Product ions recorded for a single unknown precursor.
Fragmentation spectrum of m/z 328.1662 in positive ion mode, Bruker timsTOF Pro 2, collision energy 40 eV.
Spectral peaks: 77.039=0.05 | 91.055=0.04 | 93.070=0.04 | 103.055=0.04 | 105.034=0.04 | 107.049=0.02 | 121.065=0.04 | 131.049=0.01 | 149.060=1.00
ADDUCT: [M+H]+
FORMULA: C18H21N3O3
SMILES: CCOc1ncnc2c1CN(Cc1cccc3c1OCCO3)CC2
